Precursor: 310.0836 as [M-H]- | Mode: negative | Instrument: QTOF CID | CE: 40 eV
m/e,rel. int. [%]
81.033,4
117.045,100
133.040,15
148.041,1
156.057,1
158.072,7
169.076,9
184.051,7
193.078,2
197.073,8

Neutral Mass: 311.0906
Precursor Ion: C16H12N3O4-
Formula: C16H13N3O4
Groups: carboxylic acid; amide; benzene ring; furan; pyrazole
Smiles: Cc1occc1C(=O)Nc1ccccc1-n1ccc(C(=O)O)n1
